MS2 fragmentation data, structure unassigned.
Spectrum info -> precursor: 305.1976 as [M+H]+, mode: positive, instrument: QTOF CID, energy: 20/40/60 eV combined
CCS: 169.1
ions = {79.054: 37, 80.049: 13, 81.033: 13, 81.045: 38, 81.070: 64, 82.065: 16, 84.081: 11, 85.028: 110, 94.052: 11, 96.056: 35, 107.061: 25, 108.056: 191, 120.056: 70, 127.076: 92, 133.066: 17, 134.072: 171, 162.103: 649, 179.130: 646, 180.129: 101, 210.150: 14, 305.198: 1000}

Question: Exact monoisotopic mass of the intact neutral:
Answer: 304.1899
Question: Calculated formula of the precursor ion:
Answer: C16H25N4O2+
Question: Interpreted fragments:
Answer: 179.130 C9H15N4+; 162.103 C9H12N3+; 134.072 C7H8N3+; 108.056 C5H6N3+; 85.028 C4H5O2+
Question: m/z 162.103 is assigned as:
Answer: C9H12N3+
Question: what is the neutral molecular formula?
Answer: C16H24N4O2
Question: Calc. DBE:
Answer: 7
Question: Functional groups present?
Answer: amide, aniline nitrogen, piperidine
Question: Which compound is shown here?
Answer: 3-(oxolan-2-yl)-N-[1-(pyridazin-3-yl)piperidin-3-yl]propanamide
Question: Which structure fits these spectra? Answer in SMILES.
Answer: O=C(CCC1CCCO1)NC1CCCN(c2cccnn2)C1
